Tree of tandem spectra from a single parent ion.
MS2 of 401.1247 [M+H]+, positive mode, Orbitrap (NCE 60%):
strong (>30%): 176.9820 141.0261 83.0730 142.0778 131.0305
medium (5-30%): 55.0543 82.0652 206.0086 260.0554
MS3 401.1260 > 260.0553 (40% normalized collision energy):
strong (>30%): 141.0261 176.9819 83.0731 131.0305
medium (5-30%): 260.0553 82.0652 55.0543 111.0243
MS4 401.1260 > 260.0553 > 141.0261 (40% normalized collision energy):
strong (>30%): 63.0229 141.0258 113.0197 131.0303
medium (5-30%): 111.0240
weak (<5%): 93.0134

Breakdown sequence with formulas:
C17H20F3N4O2S+ -(C6H8FN3)-> C11H12F2NO2S+
Composition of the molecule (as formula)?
C17H19F3N4O2S
Structure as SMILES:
Cc1ncnc(N(C)C2CCCN(S(=O)(=O)c3cc(F)cc(F)c3)C2)c1F
